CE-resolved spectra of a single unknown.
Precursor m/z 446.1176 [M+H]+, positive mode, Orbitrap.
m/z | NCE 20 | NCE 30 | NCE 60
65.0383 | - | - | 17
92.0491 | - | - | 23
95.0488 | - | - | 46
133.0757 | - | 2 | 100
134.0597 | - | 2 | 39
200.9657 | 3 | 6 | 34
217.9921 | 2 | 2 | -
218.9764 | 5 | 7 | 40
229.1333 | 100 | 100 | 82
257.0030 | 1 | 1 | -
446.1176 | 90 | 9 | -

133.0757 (C8H9N2+) becomes the base peak at high energy, while 229.1333 (C14H17N2O+) holds that role at low energy.
Proposed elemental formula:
C20H24BrN5O2
Write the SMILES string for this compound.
CC(=NNC(=O)c1nn(C)c(C)c1Br)c1ccc(NC(=O)C2CCCC2)cc1
